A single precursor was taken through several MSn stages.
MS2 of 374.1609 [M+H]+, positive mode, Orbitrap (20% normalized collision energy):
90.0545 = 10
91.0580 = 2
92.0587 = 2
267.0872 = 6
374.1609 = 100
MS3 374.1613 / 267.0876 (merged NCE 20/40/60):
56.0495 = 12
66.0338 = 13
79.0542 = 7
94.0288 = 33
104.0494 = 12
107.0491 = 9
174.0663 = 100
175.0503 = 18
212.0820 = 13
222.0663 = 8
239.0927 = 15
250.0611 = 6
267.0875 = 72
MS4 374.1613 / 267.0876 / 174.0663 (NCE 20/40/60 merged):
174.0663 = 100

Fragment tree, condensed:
C21H20N5O2+, minus C7H9N gives C14H11N4O2+
{"formula": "C21H19N5O2", "smiles": "Cc1ccc2oc(Nc3ncc(C(=O)Nc4ccccc4C)c(C)n3)nc2c1"}
